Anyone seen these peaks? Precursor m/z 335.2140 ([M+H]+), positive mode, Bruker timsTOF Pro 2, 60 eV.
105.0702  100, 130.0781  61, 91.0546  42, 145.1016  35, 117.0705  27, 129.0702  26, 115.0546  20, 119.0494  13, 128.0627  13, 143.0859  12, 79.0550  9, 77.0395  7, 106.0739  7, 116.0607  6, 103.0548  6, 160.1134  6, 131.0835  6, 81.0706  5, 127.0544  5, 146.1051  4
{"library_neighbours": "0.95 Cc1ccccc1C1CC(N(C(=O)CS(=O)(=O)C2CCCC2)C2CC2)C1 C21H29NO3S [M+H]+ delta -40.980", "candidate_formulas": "C12H27FN8S (+1.1 ppm), C18H32ClFO2 (-2.3 ppm), C19H27FN2O2 (+3.2 ppm), C14H25F3N6 (-7.6 ppm), C24H27F (-8.8 ppm); 21 CHNOPSFCl formulas within 10 ppm", "formula": "C19H27FN2O2", "precursor_ion": "C19H28FN2O2+", "smiles": "C(=O)(NCC1(CF)CCOCC1)N1CCCC1c1ccc(C)cc1", "name": "N-{[4-(fluoromethyl)oxan-4-yl]methyl}-2-(4-methylphenyl)pyrrolidine-1-carboxamide"}
